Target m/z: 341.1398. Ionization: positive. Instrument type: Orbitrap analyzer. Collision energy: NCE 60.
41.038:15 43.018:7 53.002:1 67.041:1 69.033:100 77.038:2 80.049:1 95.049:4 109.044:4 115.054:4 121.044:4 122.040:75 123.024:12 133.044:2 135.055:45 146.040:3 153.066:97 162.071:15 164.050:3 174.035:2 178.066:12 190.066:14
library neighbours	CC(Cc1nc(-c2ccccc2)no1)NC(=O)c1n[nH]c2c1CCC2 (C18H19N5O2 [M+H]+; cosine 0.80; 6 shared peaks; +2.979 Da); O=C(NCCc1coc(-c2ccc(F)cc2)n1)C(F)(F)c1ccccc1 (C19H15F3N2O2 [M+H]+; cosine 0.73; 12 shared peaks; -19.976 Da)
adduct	[M+H]+
formula	C18H17FN4O2
smiles	O=C(NCCc1coc(-c2ccc(F)cc2)n1)c1n[nH]c2c1CCC2
